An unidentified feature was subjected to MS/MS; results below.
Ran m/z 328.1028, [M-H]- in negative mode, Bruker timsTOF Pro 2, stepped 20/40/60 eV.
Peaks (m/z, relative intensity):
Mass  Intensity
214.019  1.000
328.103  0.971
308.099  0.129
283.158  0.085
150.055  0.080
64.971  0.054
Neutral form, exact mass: 329.1097
Any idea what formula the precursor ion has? C15H19FNO4S-
Which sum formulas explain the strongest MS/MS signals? 308.099 C15H18NO4S-; 214.019 C8H8NO4S-; 150.055 C8H8NO2-; 64.971 HO2S-
Which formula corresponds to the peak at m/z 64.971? HO2S-
What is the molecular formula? C15H20FNO4S
Total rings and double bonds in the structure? 6
Which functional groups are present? sulfonamide; benzene ring
Proposed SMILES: O=S(=O)(CC1CCCC1CF)NCc1ccc2c(c1)OCO2
Identify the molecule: rac-N-[(1,3-dioxaindan-5-yl)methyl]-1-[(1R,2R)-2-(fluoromethyl)cyclopentyl]methanesulfonamide
